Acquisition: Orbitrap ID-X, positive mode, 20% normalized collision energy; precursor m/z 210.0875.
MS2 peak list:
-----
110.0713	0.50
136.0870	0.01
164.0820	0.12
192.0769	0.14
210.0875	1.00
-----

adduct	[M+H]+
neutral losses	H2O (water) to 192.0769, CH2O2 (formic acid (or H2O + CO)) to 164.0820
formula	C9H11N3O3
smiles	Cn1ccc(N2CC(C(=O)O)CC2=O)n1
